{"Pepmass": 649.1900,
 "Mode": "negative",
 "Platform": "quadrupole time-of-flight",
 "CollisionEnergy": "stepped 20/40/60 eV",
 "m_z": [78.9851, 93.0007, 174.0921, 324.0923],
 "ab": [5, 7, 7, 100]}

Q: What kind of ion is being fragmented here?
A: [2M-H]-
Q: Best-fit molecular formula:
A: C15H19NO5S
Q: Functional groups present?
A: carboxylic acid; amide; sulfone; benzene ring
Q: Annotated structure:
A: CS(=O)(=O)CCCC(=O)N1CCc2c(cccc2C(=O)O)C1
